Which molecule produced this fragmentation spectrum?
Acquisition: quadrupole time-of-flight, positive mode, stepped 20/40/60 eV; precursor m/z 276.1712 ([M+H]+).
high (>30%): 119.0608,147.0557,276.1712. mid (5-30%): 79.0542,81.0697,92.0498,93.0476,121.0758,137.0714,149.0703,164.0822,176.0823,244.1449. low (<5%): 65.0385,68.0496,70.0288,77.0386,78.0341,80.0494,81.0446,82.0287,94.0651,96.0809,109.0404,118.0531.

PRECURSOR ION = C15H22N3O2+
FORMULA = C15H21N3O2
SMILES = COCC1(CCNC(=O)c2cnc(C3CC3)nc2)CC1
